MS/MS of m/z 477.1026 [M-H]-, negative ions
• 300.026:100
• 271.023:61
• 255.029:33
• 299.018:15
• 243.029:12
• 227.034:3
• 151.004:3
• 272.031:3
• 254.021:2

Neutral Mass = 478.1111
Candidate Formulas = C26H26Cl2F2S (-0.3 ppm), C12H28ClN8O4PS2 (-0.5 ppm), C22H22O12 (-2.6 ppm), C23H27Cl2F3OS (-2.7 ppm), C11H27Cl2F3N8OS2 (+4.3 ppm); 218 CHNOPSFCl formulas within 5 ppm
Formula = C22H22O12
Fragments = 300.026 C15H8O7-, 271.023 C14H7O6-, 255.029 C14H7O5-
Class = Flavonoids / Flavonoid glycosides
Groups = phenol, alcohol, methoxy, glycoside, benzene ring
Smiles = COc1c(-c2ccc(O)c(OC3OC(CO)C(O)C(O)C3O)c2)oc2cc(O)cc(O)c2c1=O
Instrument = Orbitrap ID-X
Collision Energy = NCE 60%
